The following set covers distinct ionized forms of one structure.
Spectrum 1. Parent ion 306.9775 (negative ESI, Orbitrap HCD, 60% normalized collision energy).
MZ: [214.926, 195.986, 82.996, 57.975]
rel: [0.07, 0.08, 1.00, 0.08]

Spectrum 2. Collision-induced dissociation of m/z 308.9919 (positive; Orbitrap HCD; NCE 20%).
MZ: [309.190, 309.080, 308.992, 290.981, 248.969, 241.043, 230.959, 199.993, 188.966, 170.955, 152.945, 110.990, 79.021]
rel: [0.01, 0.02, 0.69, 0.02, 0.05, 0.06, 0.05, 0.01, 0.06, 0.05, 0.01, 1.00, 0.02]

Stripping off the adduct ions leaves 307.9848 from 306.9775 as [M-H]-; 307.9846 from 308.9919 as [M+H]+.
Q: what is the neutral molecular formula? C13H9ClN2OS2. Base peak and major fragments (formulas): from the [M-H]- precursor, 82.996 C4H3S-. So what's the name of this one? N-(5-chloro-6-methyl-1,3-benzothiazol-2-yl)thiophene-2-carboxamide. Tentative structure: Cc1cc2sc(NC(=O)c3cccs3)nc2cc1Cl.
